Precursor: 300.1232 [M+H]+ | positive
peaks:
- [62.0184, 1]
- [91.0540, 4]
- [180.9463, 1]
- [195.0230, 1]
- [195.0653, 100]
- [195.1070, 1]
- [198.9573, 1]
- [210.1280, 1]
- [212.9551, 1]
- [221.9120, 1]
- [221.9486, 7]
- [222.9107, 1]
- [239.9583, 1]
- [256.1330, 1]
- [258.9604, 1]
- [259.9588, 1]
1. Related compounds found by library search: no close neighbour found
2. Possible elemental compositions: C17H17NO4 (+0.6 ppm), C9H21N3O6S (+2.7 ppm), C14H18FNO5 (-3.3 ppm); 16 CHNOPSFCl formulas within 5 ppm
3. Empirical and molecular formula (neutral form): C17H17NO4
4. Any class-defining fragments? 91.0540 = benzyl/tropylium
5. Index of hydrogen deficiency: 10
6. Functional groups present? carboxylic acid; carbamate; benzene ring
7. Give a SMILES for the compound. O=C(O)CC(NC(=O)OCc1ccccc1)c1ccccc1
8. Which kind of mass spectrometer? Orbitrap ID-X
9. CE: 15% (normalized)
